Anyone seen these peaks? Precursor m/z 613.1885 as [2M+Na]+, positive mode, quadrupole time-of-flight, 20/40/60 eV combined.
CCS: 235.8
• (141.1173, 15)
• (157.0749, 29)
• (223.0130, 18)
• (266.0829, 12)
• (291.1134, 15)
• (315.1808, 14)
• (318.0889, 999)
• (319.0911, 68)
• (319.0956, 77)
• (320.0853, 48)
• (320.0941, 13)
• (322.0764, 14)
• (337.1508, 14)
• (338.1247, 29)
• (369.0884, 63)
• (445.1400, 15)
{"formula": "C13H17N3O3S", "rdbe": "7", "groups": "amide; thiophene; pyrimidine", "name": "N,1,3-trimethyl-2,4-dioxo-N-(propan-2-yl)-1H,2H,3H,4H-thieno[2,3-d]pyrimidine-6-carboxamide", "smiles": "CC(C)N(C)C(=O)c1cc2c(=O)n(C)c(=O)n(C)c2s1"}
